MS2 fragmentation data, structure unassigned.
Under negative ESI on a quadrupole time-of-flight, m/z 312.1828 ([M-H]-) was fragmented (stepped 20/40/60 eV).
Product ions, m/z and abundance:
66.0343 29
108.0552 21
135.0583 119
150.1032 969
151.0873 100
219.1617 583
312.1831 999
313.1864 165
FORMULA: C17H23N5O
SMILES: Cc1cc(N2CCN(C(=O)c3ccc[nH]3)CC2)nc(C(C)C)n1
